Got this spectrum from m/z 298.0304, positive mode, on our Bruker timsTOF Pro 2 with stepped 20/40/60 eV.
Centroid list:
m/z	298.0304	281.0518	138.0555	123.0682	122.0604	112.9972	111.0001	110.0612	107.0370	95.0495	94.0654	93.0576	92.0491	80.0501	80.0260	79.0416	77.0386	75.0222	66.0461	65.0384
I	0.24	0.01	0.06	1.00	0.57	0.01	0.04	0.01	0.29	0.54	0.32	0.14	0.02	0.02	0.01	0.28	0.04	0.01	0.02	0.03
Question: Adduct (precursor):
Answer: [M+H]+
Question: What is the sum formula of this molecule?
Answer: C13H12ClNO3S
Question: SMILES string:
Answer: COc1cccc(NS(=O)(=O)c2cccc(Cl)c2)c1
